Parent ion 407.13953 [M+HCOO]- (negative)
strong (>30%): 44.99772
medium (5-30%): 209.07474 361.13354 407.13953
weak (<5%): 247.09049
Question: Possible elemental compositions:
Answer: C17H22N4O3S (+0.2 ppm), C14H26ClF3N2OS (+1.9 ppm), C16H26O7S (+3.9 ppm), C14H28F2O4S2 (+4.5 ppm); 48 CHNOPSFCl formulas within 5 ppm
Question: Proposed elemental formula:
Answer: C17H22N4O3S
Question: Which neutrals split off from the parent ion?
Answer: CH2O2 (formic acid from the adduct) to 361.13354
Question: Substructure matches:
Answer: urea, thioether, benzene ring
Question: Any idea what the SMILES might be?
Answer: CSCc1cccc(CNC(=O)NC2CCOC2c2nc(C)no2)c1
Question: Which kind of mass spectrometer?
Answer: Orbitrap ID-X
Question: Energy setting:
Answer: NCE 15
